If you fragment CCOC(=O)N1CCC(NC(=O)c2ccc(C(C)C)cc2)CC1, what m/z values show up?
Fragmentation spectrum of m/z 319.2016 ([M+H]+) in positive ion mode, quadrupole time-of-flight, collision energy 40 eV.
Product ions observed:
• 91.0552  14 "C7H7+"
• 117.0707  3 "C9H9+"
• 119.0865  11 "C9H11+"
• 132.0584  2 "C9H8O+"
• 147.0813  100 "C10H11O+"
